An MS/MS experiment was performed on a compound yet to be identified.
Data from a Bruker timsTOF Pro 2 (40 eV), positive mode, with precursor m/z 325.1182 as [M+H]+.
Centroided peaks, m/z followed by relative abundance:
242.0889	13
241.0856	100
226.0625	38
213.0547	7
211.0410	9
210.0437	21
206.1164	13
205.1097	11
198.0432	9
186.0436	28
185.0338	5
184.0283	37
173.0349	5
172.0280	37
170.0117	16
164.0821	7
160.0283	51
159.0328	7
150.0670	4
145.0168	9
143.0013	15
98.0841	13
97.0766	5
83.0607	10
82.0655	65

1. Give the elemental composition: C13H17ClN6O2
2. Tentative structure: COc1ncc(Cl)c(N2CCN(C)C(c3nc(C)no3)C2)n1
3. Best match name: 5-chloro-2-methoxy-4-[4-methyl-3-(3-methyl-1,2,4-oxadiazol-5-yl)piperazin-1-yl]pyrimidine
